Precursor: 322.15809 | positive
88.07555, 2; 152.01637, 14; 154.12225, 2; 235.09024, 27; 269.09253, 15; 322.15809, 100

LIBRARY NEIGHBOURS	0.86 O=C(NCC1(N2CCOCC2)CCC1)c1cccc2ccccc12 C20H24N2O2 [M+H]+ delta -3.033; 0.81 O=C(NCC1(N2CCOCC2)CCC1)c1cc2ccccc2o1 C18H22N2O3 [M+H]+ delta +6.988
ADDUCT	[M+H]+
NEUTRAL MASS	321.1511
CANDIDATE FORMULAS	C16H23N3O2S (-0.9 ppm), C9H23N9S2 (-3.0 ppm), C13H24FN3O3S (-4.4 ppm); 15 CHNOPSFCl formulas within 5 ppm
FORMULA	C16H23N3O2S
FRAGMENTS	235.09024 C12H15N2OS+; 152.01637 C7H6NOS+
NEUTRAL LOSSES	C4H9NO (morpholine) to 235.09024
GROUPS	amide; tertiary amine; thioether; pyridine; morpholine
SMILES	CSc1ncccc1C(=O)NCC1(N2CCOCC2)CCC1
INSTRUMENT	Orbitrap ID-X
COLLISION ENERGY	NCE 20
